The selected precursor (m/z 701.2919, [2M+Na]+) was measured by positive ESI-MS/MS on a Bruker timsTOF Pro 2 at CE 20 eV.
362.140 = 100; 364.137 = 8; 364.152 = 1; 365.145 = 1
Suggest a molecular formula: C17H25NO4S.
